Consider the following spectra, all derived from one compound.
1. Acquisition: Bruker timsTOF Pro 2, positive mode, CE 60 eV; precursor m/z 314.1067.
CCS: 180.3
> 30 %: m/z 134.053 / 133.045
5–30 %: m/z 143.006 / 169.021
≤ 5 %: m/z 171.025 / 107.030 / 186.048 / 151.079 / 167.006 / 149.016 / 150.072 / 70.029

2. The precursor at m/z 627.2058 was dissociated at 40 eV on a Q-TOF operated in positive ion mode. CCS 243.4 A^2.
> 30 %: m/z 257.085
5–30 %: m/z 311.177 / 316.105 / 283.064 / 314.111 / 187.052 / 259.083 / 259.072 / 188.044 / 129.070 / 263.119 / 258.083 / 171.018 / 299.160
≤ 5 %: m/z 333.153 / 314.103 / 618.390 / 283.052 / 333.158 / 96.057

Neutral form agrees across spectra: 313.0994 from 314.1067 as [M+H]+; 313.0993 from 627.2058 as [2M+H]+.
Elemental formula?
C14H17ClFN3O2
MS2 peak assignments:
from the [2M+H]+ precursor, 283.064 C13H13ClFN2O2+, 257.085 C12H15ClFN2O+
Structure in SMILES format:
CNC(=O)NCCC(=O)NC1CC1c1ccc(Cl)c(F)c1
